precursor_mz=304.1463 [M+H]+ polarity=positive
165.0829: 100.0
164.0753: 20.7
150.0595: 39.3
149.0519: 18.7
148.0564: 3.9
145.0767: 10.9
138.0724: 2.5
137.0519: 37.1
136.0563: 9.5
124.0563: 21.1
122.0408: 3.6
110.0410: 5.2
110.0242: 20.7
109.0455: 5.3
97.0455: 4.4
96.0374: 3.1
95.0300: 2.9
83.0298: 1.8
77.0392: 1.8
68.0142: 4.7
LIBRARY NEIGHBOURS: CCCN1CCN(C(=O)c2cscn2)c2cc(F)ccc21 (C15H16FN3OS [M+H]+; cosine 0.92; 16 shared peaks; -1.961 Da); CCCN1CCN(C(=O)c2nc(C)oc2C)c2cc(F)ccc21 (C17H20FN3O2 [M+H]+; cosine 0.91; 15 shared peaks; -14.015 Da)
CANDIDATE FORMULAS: C18H22ClNO (+0.1 ppm), C9H18FN9S (+0.1 ppm), C17H22NO2P (+0.7 ppm), C16H18FN3O2 (+2.4 ppm); 27 CHNOPSFCl formulas within 10 ppm
FORMULA: C16H18FN3O2
GROUPS: amide, aniline nitrogen, benzene ring, aryl fluoride
SMILES: C(CC)N1CCN(C(=O)c2ncoc2C)c2cc(F)ccc21
INSTRUMENT: Bruker timsTOF Pro 2
COLLISION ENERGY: 60 eV
CCS: 167.4
